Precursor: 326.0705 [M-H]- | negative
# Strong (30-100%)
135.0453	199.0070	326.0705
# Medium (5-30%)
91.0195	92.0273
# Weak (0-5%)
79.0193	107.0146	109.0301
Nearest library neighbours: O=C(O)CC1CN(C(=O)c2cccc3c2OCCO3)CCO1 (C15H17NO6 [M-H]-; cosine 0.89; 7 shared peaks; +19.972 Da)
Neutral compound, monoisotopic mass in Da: 327.0777
Formula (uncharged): C14H17NO6S
Molecular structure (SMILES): C1COc2cccc(S(=O)(=O)N3C(C)CCC3C(=O)O)c2O1
Identity: rac-(2R,5R)-1-(2,3-dihydro-1,4-benzodioxine-5-sulfonyl)-5-methylpyrrolidine-2-carboxylic acid
Instrument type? Bruker timsTOF Pro 2
Collision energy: stepped 20/40/60 eV
Collision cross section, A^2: 164.9
